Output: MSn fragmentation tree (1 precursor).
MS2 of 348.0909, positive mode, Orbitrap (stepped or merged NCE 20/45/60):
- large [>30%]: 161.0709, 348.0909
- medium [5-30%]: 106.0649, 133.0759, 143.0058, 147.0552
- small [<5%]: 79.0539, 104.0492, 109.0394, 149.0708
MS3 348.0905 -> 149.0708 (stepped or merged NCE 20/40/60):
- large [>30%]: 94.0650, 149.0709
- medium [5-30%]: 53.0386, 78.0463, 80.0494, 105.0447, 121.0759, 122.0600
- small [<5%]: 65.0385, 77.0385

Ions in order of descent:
C17H16ClFN3O2+ -(C9H7ClFNO)-> C8H9N2O+
{"adduct": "[M+H]+", "formula": "C17H15ClFN3O2", "smiles": "Cn1nccc1-c1ccc(CNC(=O)Cc2c(F)cccc2Cl)o1"}
